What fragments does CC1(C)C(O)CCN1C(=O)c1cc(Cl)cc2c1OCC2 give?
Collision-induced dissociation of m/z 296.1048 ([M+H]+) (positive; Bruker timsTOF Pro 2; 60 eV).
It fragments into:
77.040 3 C6H5+
79.055 4 C6H7+
81.071 3 C6H9+
89.039 62 C7H5+
99.000 12 C5H4Cl+
117.034 15 C8H5O+
118.042 72
125.016 85 C7H6Cl+
153.011 9 C8H6ClO+
181.006 100 C9H6ClO2+
Collision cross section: 168.8
